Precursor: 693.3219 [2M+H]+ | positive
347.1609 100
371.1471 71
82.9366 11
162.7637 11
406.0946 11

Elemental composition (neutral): C18H23ClN4O
Instrument: Bruker timsTOF Pro 2
CE: 40 eV
Collision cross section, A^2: 244.3
